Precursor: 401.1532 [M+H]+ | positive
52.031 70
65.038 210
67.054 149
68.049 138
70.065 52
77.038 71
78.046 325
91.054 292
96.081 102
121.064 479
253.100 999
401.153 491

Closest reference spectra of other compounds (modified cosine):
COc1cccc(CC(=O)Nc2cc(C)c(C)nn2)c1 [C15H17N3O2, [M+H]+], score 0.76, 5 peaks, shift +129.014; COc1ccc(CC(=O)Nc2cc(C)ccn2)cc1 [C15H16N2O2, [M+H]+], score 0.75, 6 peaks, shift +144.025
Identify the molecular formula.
C21H24N2O4S
Formula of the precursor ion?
C21H25N2O4S+
Which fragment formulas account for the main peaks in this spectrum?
253.100 C12H17N2O2S+; 121.064 C8H9O+; 91.054 C7H7+; 78.046 C6H6+; 65.038 C5H5+
Tentative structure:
O(C)c1cccc(CC(=O)N2CC3CC2CC3NS(=O)(=O)c2ccccc2)c1
Instrument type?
Orbitrap ID-X, MSn scans merged into one pseudo-MS2
Which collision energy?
NCE 20/40/45/60 merged
